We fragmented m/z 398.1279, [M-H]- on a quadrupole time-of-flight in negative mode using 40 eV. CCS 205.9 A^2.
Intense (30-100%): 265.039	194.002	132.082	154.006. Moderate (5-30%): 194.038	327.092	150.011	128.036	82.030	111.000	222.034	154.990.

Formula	C21H22ClN3O3
Smiles	NC(=O)CCC(NC(=O)c1ccc(Cl)cc1)C(=O)Nc1ccc2c(c1)CCC2
